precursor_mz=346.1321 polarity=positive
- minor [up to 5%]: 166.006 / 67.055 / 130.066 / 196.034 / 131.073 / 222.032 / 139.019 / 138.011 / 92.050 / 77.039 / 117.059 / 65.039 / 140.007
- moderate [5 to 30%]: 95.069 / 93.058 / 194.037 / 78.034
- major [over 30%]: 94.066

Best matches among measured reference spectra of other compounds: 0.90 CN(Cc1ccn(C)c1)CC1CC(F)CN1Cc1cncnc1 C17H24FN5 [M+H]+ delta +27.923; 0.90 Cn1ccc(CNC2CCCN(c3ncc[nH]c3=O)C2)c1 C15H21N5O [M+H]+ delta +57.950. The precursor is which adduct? [M+H]+. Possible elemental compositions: C18H20ClN3O2 (+1.2 ppm), C16H25ClNO3P (-3.6 ppm), C24H15N3 (-5.1 ppm), C9H21F2N7OS2 (+9.0 ppm), C10H21ClFN5O5 (+9.6 ppm); 64 CHNOPSFCl formulas within 10 ppm. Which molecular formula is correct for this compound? C18H20ClN3O2. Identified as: 2-chloro-N-methyl-N-[(1-methyl-1H-pyrrol-2-yl)methyl]-5-(2-oxopyrrolidin-1-yl)benzamide. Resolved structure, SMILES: CN(Cc1cccn1C)C(=O)c1cc(N2CCCC2=O)ccc1Cl. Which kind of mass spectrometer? Bruker timsTOF Pro 2. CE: 60 eV. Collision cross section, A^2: 180.9.
